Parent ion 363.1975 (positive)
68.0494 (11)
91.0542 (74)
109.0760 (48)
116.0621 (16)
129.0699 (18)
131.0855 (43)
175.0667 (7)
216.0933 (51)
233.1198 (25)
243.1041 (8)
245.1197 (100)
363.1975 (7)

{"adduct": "[M+H]+", "candidate_formulas": "C14H27FN6O2S (+0.6 ppm), C22H23FN4 (-1.2 ppm), C9H22F4N10O (-3.3 ppm); 25 CHNOPSFCl formulas within 5 ppm", "formula": "C22H23FN4", "precursor_ion": "C22H24FN4+", "fragments": "245.1197 C13H14FN4+, 233.1198 C12H14FN4+, 216.0933 C12H11FN3+, 131.0855 C10H11+, 129.0699 C10H9+, 109.0760 C6H9N2+, 91.0542 C7H7+, 68.0494 C4H6N+", "class": "Tetrahydroisoquinolines", "groups": "aniline nitrogen; benzene ring; pyrimidine; aryl fluoride", "smiles": "Cc1nc(Nc2ccc(F)cc2)nc(N2CCc3ccccc3C2C)c1C", "name": "Revaprazan", "instrument": "Orbitrap ID-X", "collision_energy": "60% (normalized)"}
